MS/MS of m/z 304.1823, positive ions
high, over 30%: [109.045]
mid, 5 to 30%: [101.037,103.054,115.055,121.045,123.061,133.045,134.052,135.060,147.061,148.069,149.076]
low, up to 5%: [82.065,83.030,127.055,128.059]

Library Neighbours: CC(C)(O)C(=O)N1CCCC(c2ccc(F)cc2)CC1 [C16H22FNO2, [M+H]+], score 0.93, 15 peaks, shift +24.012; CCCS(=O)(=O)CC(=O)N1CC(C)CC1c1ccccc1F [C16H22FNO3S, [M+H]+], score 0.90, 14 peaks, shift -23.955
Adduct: [M+H]+
Candidate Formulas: C17H22FN3O (+1.1 ppm), C15H27FNO2P (-4.4 ppm), C20H21N3 (+4.9 ppm), C12H22F5N3 (+5.4 ppm), C10H19F2N9 (+6.2 ppm); 15 CHNOPSFCl formulas within 10 ppm
Formula: C17H22FN3O
Precursor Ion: C17H23FN3O+
Groups: tertiary amine, benzene ring, aryl fluoride
Smiles: C1CN(Cc2nnc(CC)o2)CCCC1c1ccc(F)cc1
Instrument: Bruker timsTOF Pro 2
Collision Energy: 60 eV
Ccs: 173.8
